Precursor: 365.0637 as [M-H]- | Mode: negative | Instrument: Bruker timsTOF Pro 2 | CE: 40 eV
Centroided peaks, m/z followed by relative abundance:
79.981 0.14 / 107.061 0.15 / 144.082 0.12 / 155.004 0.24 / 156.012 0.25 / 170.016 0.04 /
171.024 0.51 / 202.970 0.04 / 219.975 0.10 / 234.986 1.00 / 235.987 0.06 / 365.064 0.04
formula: C16H18N2O4S2
smiles: Cc1ccc2c(c1)CCC2NS(=O)(=O)c1cccc(S(N)(=O)=O)c1
